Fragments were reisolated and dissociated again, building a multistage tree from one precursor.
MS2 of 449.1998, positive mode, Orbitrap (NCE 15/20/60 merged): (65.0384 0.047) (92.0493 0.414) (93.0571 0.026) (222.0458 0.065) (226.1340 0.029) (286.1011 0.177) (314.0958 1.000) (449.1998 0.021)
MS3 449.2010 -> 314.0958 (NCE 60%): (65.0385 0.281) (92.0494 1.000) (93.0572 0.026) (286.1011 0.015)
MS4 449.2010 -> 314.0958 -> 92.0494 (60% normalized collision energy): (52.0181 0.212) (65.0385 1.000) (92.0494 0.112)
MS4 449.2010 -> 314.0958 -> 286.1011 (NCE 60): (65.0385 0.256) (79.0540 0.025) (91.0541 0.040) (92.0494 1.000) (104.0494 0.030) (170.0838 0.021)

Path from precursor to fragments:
C25H29N4O2S+ -(C9H13N)-> C16H16N3O2S+ -(C10H10N2O2S)-> C6H6N+
C25H29N4O2S+ -(C9H13N)-> C16H16N3O2S+ -(CO)-> C15H16N3OS+
{"adduct": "[M+H]+", "formula": "C25H28N4O2S", "smiles": "Cc1cc(C)c(NC(=O)CSc2nc(=O)n(Cc3ccncc3)c3c2CCCC3)c(C)c1"}
